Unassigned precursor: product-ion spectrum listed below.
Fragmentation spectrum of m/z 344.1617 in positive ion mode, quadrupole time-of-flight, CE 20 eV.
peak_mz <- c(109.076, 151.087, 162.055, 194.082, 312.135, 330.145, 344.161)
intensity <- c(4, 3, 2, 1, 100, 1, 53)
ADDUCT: [M+H]+
FORMULA: C18H21N3O4
SMILES: COC(=O)c1cccc2c1OCCN2C(=O)CCc1cnn(C)c1C
NAME: methyl 4-[3-(1,5-dimethyl-1H-pyrazol-4-yl)propanoyl]-3,4-dihydro-2H-1,4-benzoxazine-8-carboxylate
